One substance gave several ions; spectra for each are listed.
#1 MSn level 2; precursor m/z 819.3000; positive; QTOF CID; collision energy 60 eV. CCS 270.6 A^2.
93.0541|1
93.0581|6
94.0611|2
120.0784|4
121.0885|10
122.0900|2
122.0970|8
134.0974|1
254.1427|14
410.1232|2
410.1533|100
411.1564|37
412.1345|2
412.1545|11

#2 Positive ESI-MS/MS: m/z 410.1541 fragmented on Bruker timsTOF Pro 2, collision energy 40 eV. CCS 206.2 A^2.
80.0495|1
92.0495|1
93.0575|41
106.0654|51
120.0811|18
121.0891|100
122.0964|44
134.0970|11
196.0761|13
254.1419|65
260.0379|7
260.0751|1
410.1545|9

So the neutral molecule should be 409.1464 from 819.3000 as [2M+H]+; 409.1468 from 410.1541 as [M+H]+.
Candidate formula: C22H23N3O3S
Major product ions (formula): from the [2M+H]+ precursor, 410.1533 C22H24N3O3S+, 122.0970 C8H12N+, 121.0885 C8H11N+, 93.0581 C6H7N+
Molecular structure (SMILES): CC(C)(CNC(=O)c1ccc(S(=O)(=O)Nc2ccccc2)cc1)c1ccncc1
